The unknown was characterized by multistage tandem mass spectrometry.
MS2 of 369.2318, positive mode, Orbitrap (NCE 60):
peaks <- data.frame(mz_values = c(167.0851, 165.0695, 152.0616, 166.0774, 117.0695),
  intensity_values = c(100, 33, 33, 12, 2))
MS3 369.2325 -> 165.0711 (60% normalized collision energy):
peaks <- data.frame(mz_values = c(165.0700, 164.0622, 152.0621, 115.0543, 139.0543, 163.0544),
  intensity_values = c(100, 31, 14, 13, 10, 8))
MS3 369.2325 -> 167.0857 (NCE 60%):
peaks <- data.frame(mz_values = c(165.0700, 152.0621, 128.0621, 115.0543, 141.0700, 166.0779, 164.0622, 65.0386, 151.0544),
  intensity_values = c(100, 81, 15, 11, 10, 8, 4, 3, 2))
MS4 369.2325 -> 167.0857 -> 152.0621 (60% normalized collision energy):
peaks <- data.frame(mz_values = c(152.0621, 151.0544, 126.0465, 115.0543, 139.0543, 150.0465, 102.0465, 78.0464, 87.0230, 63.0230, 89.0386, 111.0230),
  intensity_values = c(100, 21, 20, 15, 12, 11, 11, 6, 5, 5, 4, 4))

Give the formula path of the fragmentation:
C26H29N2+ -(C13H20N2)-> C13H9+
C26H29N2+ -(C13H18N2)-> C13H11+ -(CH3)-> C12H8+
Adduct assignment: [M+H]+. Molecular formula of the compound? C26H28N2. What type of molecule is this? Benzenoids > Benzene and substituted derivatives > Diphenylmethanes. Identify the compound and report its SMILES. C(=Cc1ccccc1)CN1CCN(C(c2ccccc2)c2ccccc2)CC1. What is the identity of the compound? cinnarizine.
